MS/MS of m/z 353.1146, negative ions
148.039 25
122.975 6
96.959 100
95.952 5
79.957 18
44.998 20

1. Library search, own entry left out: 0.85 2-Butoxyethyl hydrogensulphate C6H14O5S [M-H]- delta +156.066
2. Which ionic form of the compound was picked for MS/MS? [M+HCOO]-
3. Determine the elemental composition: C18H16N2O3
4. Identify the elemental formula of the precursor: C19H17N2O5-
5. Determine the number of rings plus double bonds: 12
6. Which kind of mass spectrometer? Orbitrap ID-X
7. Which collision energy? NCE 60
